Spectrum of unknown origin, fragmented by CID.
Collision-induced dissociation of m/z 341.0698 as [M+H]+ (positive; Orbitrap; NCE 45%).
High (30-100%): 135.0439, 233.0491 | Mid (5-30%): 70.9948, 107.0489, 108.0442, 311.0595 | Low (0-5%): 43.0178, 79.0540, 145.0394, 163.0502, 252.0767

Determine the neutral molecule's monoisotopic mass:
340.0630
What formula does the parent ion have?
C16H13N4O3S+
Label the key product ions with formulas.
311.0595 C15H11N4O2S+, 233.0491 C10H9N4OS+, 135.0439 C8H7O2+, 107.0489 C7H7O+, 79.0540 C6H7+
What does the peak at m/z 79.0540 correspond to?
C6H7+
Which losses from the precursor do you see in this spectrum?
CH2O (formaldehyde) to 311.0595
What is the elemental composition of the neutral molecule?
C16H12N4O3S
Total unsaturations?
13
Identify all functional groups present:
benzene ring; furan
2D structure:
C1Oc2ccccc2OC1c1nn2c(-c3ccoc3C)nnc2s1
Name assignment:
6-(2,3-dihydro-1,4-benzodioxin-2-yl)-3-(2-methyl-3-furyl)[1,2,4]triazolo[3,4-b][1,3,4]thiadiazole
